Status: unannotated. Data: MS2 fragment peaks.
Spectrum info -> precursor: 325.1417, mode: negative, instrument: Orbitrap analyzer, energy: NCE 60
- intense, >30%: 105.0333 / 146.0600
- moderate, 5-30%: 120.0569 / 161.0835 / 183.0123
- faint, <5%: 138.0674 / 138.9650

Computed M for [M-H]-: 325.1417 + 1.0073 = 326.1490
Note: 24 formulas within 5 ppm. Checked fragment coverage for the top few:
C16H18N6O2 -0.5 ppm, 89%
C8H20ClFN10O -1.3 ppm, 71%
C11H19ClN10 +2.2 ppm, 89%
C11H18F4N6O +3.5 ppm, 77%
C13H19FN6O3 -4.0 ppm, 89%
No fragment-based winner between C16H18N6O2 and C11H19ClN10; C16H18N6O2 is assigned (-0.5 ppm, RDBE 11).
Formulas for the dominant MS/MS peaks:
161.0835 C8H9N4-, loss of C8H8N2O2
138.0674 C6H8N3O-, loss of C10H9N3O
120.0569 C6H6N3-, loss of C10H11N3O2
The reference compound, COc1ncccc1CNC(=O)Nc1cnc2c(c1)c(C)nn2C, has the formula C16H18N6O2.
